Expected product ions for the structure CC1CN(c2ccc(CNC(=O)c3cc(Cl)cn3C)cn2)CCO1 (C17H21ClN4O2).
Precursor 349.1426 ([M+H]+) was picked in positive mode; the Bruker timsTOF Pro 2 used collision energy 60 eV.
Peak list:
- intense (>30%): 176.082, 142.006, 134.084, 133.077, 106.066
- moderate (5-30%): 174.067, 148.091, 147.092, 141.022, 133.040, 132.070, 121.077, 120.082, 119.061, 114.011, 107.061, 92.050, 78.034
